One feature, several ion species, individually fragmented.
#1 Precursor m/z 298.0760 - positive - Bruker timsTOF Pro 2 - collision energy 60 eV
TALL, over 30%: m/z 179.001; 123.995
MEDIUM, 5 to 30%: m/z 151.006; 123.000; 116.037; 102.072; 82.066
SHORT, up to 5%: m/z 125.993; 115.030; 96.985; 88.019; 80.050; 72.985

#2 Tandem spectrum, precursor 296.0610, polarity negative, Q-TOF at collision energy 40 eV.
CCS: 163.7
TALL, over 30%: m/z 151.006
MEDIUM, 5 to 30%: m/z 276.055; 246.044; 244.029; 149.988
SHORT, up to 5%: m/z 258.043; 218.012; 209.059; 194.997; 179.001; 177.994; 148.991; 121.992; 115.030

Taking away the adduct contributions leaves 297.0687 from 298.0760 as [M+H]+; 297.0683 from 296.0610 as [M-H]-.
Elemental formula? C13H13ClFN3O2. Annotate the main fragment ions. from the [M-H]- precursor, 276.055 C13H11ClN3O2-, 246.044 C12H9ClN3O-, 244.029 C12H7ClN3O-, 151.006 C7H4ClN2-, 115.030 C7H3N2-. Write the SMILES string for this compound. O=C(c1n[nH]c2ccc(Cl)cc12)N1CC(F)CC1CO. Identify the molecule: [(2S,4S)-1-(5-chloro-1H-indazole-3-carbonyl)-4-fluoropyrrolidin-2-yl]methanol.
